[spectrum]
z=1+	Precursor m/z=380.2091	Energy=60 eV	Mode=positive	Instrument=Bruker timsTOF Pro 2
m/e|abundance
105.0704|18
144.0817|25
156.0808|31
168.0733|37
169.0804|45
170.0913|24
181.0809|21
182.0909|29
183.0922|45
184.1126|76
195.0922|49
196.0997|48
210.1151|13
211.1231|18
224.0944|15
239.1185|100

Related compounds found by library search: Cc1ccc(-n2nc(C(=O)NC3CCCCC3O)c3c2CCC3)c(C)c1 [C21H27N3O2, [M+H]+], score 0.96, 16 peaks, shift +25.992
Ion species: [M+H]+
State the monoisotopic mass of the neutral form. 379.2008
Top-ranked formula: C21H25N5O2
Structure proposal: CN(CCc1noc(C)n1)C(=O)c1nn(-c2ccc(C)cc2C)c2c1CCC2
